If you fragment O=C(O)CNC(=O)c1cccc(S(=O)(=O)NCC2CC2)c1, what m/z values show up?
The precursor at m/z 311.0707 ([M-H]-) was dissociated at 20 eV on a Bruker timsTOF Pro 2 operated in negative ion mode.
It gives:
267.0810|100 = C12H15N2O3S-
311.0713|35 = C13H15N2O5S-
265.0660|11 = C12H13N2O3S-
134.0285|10 = C4H8NO2S-
210.0598|9 = C10H12NO2S-
203.1190|3
